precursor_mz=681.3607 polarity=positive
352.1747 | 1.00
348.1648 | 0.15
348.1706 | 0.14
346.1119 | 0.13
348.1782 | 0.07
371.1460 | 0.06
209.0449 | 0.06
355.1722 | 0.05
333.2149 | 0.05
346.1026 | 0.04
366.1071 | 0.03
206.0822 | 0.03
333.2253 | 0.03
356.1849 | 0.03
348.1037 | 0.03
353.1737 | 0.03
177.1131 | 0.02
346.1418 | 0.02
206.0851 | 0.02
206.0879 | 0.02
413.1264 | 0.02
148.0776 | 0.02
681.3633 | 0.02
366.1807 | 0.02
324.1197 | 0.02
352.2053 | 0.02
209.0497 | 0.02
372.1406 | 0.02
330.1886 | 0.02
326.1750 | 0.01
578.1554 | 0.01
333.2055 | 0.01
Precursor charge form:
[2M+Na]+
Which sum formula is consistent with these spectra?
C17H23N5O2
Can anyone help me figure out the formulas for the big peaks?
352.1747 C17H23N5NaO2+; 209.0449 C11H5N4O+
Which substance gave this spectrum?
2,2,6,6-tetramethyl-N-[6-(1H-pyrazol-1-yl)pyridin-3-yl]morpholine-4-carboxamide
Output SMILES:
CC1(C)CN(C(=O)Nc2ccc(-n3cccn3)nc2)CC(C)(C)O1
Which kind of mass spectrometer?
Bruker timsTOF Pro 2
Energy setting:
stepped 20/40/60 eV
Collision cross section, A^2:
265.4
